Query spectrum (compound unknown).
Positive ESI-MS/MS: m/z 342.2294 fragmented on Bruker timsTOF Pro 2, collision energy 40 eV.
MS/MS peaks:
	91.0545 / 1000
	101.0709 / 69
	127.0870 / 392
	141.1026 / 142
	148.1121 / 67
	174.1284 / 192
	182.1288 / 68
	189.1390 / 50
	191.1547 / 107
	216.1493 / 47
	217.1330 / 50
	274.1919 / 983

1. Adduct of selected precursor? [M+H]+
2. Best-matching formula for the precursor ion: C19H28N5O+
3. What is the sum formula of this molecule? C19H27N5O
4. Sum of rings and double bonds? 9
5. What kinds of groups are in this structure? tertiary amine; urea; benzene ring; piperazine; imidazole
6. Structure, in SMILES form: CC(Cn1ccnc1)NC(=O)N1CCN(Cc2ccccc2)CC1C
